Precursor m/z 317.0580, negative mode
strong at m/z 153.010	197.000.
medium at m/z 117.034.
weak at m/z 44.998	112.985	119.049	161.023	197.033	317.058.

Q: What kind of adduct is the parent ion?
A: [M-H]-
Q: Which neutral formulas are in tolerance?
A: C11H16ClN4O3P (+1.3 ppm), C17H15ClO4 (-1.9 ppm), C11H15F4O4P (+2.7 ppm); 43 CHNOPSFCl formulas within 5 ppm
Q: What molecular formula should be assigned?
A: C17H15ClO4
Q: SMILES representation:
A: O=C(C=Cc1ccc(Cl)c(O)c1)OCCc1cccc(O)c1
Q: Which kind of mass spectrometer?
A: Orbitrap ID-X
Q: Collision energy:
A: 45% (normalized)
